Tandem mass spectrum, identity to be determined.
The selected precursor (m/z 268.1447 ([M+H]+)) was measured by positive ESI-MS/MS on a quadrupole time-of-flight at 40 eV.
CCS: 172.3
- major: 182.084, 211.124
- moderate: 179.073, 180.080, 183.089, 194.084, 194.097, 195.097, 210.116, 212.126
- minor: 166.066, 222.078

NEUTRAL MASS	267.1372
PRECURSOR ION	C16H18N3O+
FORMULA	C16H17N3O
SMILES	CCn1c2ccccc2c2cc(NC(=O)CN)ccc21
